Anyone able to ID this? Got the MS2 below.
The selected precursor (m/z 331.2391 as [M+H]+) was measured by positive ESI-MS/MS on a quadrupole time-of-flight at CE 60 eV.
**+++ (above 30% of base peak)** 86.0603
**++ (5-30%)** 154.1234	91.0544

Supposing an [M+H]+ ion, M works out to 331.2391 - 1.0073 = 330.2318 Da.
Against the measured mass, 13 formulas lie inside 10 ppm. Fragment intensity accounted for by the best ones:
C17H31FN2O3 -0.1 ppm, 90%
C20H30N2O2 +3.3 ppm, 100%
C13H27FN8O +8.0 ppm, 100%
Parsimony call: C20H30N2O2 (+3.3 ppm, RDBE 7) beats C13H27FN8O, which covers the fragments equally but needs more heteroatom kinds.
Which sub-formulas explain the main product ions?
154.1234 C9H16NO+, loss of C11H15NO
91.0544 C7H7+, loss of C13H24N2O2
86.0603 C4H8NO+, loss of C16H23NO
Structural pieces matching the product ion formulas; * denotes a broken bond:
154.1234 *C1COCCN1C1CCCC1
86.0603 *C1COCCN1*
Conclusion: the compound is CC(C)(CNC(=O)C1COCCN1C1CCCC1)c1ccccc1, formula C20H30N2O2.
